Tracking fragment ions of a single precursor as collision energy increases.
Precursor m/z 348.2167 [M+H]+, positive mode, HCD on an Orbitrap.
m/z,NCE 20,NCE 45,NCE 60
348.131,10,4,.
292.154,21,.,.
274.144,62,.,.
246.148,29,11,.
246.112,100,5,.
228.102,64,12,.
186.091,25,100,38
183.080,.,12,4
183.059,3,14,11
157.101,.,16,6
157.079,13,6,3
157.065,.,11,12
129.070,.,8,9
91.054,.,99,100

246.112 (C14H16NO3+) is most intense at low collision energy but is overtaken by 91.054 (C7H7+) at high collision energy.
Formula: C20H29NO4
Smiles: CCOC(=O)C1(Cc2ccccc2)CCCN(C(=O)OC(C)(C)C)C1
